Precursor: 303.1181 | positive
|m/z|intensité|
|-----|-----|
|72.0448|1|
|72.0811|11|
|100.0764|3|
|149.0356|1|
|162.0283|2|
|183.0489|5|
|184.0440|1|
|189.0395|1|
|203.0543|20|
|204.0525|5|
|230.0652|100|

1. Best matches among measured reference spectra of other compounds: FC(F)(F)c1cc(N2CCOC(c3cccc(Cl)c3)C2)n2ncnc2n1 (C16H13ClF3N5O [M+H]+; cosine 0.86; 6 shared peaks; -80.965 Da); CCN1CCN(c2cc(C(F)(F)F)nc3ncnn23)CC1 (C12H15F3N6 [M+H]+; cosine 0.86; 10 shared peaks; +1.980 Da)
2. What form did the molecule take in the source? [M+H]+
3. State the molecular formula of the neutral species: C11H13F3N6O
4. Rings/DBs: 7
5. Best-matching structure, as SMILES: CC(Nc1cc(C(F)(F)F)nc2ncnn12)C(=O)N(C)C
6. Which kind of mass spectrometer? Bruker timsTOF Pro 2
7. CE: 40 eV
8. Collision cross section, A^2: 167.2
